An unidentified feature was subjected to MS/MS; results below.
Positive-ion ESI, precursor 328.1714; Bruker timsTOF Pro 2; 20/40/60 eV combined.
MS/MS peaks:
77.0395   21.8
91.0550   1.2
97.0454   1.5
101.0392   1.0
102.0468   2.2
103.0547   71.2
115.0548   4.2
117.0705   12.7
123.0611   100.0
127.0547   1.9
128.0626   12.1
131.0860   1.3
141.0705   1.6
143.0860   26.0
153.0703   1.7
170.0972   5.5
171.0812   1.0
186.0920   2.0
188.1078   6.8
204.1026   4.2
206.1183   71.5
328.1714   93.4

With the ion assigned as [M+H]+, the free molecule has mass 328.1714 - 1.0073 = 327.1641.
Q: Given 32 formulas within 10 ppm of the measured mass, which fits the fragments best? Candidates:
C17H23F2NO3 -1.5 ppm, 96%
C20H22FNO2 +2.0 ppm, 100%
C17H26FNO2S -8.3 ppm, 96%
Of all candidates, C20H22FNO2 explains the product ions best (+2.0 ppm, RDBE 10).
So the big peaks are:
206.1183 C12H16NO2+, loss of C8H7F
204.1026 C12H14NO2+, loss of C8H9F
143.0860 C11H11+, loss of C9H12FNO2
123.0611 C8H8F+, loss of C12H15NO2
103.0547 C8H7+, loss of C12H16FNO2
Identification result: 2-{1-[1-(2-fluorophenyl)ethyl]piperidin-4-yl}benzoic acid (C20H22FNO2) with SMILES CC(c1ccccc1F)N1CCC(c2ccccc2C(=O)O)CC1.
